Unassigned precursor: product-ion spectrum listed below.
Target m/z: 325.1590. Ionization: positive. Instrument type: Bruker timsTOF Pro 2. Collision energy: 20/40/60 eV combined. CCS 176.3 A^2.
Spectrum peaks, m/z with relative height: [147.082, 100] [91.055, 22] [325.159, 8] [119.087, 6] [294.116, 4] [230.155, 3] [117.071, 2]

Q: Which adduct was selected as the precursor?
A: [M+H]+
Q: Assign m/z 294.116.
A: C15H20NO3S+
Q: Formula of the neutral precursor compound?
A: C16H24N2O3S
Q: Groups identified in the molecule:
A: amide, sulfonamide, benzene ring, piperidine
Q: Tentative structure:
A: CCCc1ccc(C(=O)N2CCCC(S(=O)(=O)NC)C2)cc1
